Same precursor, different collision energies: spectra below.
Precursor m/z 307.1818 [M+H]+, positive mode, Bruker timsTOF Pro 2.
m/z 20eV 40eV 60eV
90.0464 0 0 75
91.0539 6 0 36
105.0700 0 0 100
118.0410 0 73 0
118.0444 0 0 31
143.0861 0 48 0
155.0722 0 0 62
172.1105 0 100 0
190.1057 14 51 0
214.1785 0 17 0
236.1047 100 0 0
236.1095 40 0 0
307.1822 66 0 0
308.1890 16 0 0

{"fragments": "236.1095 C13H15FNO2+; 172.1105 C12H14N+; 155.0722 C11H9N+; 118.0444 C5H7FO2+; 118.0410 C8H6O+; 91.0539 C7H7+; 90.0464 C7H6+", "formula": "C17H23FN2O2", "smiles": "O=C(c1ccc(CN2CCCC2)cc1)N1CC(F)CC1CO"}
